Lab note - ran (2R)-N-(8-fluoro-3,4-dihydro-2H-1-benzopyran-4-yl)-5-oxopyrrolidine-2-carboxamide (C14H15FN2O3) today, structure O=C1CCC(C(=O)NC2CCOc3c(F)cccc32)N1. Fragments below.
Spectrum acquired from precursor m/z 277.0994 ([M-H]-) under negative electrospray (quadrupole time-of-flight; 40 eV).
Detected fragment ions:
109.041,12%;
111.023,7%;
111.026,18%;
125.036,5%;
136.022,14%;
138.036,100%;
249.068,6%
Collision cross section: 174.2
